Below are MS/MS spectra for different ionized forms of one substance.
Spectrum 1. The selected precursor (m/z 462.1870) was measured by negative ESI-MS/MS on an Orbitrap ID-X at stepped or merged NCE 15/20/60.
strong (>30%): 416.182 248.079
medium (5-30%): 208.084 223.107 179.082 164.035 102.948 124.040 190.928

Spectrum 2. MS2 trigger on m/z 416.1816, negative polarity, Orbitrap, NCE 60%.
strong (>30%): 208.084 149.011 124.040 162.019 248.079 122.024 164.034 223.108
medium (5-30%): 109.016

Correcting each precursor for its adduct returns 417.1888 from 462.1870 as [M+HCOO]-, 417.1889 from 416.1816 as [M-H]-.
FORMULA	C21H27N3O6
FRAGMENTS	from the [M-H]- precursor, 248.079 C12H12N2O4-; 164.034 C8H6NO3-; 162.019 C8H4NO3-; 124.040 C6H6NO2-; 122.024 C6H4NO2-
SMILES	COc1ccc(NC(=O)Cn2cc(OC)c(=O)cc2CN2CCOCC2)cc1OC
